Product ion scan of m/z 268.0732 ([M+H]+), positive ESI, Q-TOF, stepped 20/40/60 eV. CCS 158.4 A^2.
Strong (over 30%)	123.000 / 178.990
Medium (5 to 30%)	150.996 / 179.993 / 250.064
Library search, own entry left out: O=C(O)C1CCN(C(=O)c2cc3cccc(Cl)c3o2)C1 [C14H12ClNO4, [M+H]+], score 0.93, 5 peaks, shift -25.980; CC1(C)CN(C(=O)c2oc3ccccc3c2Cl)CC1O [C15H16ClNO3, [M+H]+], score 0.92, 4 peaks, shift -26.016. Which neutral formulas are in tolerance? C12H14NO4P (-0.5 ppm), C13H14ClNO3 (-1.1 ppm), C11H13ClF3NO (+8.0 ppm); 28 CHNOPSFCl formulas within 10 ppm. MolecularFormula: C13H14ClNO3. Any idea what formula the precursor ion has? C13H15ClNO3+. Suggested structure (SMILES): CC(C)(O)CNC(=O)c1ccc(Cl)c2occc12. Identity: 7-chloro-N-(2-hydroxy-2-methylpropyl)-1-benzofuran-4-carboxamide.
